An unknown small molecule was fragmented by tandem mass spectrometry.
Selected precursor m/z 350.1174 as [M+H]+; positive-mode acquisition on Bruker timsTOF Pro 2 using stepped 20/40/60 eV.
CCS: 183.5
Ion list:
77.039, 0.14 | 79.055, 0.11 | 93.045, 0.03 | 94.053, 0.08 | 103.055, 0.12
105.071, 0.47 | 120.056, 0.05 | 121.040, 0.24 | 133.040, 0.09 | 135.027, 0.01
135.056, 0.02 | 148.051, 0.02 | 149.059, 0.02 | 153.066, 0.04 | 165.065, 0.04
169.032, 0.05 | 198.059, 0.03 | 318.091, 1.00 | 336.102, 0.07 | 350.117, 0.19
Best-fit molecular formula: C16H19N3O4S. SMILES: CCc1ccccc1S(=O)(=O)N1CC(c2cc(C(=O)OC)[nH]n2)C1.
